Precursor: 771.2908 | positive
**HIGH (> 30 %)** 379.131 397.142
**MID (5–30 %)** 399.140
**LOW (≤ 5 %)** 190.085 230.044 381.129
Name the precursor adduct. [2M+Na]+. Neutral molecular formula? C19H23ClN4O2. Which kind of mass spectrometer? Bruker timsTOF Pro 2. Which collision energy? 60 eV. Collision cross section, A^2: 266.4.
